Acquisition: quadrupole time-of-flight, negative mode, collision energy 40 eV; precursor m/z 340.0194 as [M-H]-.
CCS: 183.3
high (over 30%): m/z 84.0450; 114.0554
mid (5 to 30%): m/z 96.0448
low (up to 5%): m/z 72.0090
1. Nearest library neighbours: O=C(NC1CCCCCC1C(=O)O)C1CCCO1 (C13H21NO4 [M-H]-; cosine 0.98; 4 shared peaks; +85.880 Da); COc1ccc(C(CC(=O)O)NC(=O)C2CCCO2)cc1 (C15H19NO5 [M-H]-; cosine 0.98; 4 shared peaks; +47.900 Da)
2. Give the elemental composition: C14H16BrNO4
3. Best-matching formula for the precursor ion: C14H15BrNO4-
4. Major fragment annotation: 114.0554 C5H8NO2-, 96.0448 C5H6NO-, 84.0450 C4H6NO-, 72.0090 C2H2NO2-
5. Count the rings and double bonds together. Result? 7
6. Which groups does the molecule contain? carboxylic acid, amide, benzene ring, aryl bromide
7. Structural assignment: O=C(O)CC(NC(=O)C1CCCO1)c1cccc(Br)c1
8. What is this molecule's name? 3-(3-bromophenyl)-3-{[(2S)-oxolan-2-yl]formamido}propanoic acid
